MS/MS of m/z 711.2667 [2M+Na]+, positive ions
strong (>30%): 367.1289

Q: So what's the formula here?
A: C19H16N6O
Q: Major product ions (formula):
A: 367.1289 C19H16N6NaO+
Q: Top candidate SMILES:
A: O=C(Nc1ccn(Cc2ccncc2)n1)c1cccc(-n2cccn2)c1
Q: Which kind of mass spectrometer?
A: Bruker timsTOF Pro 2
Q: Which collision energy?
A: 60 eV
Q: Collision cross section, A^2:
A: 245.3
